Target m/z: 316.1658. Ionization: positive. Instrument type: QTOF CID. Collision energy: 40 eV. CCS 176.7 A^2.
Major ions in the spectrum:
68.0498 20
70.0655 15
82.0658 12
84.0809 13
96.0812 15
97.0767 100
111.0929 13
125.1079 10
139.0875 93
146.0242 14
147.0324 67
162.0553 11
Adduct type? [M+H]+
What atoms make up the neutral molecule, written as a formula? C17H21N3O3
Functional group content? amide; methoxy; tertiary amine; nitrile; benzene ring; piperazine
Please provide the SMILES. COc1cc(C#N)ccc1OCC(=O)N1CCN(C2CC2)CC1
Compound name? 4-[2-(4-cyclopropylpiperazin-1-yl)-2-oxoethoxy]-3-methoxybenzonitrile
